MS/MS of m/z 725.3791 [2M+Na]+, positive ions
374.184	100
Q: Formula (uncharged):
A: C21H25N3O2
Q: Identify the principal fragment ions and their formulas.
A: 374.184 C21H25N3NaO2+
Q: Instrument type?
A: Bruker timsTOF Pro 2
Q: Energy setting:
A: 40 eV
Q: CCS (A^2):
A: 270.6
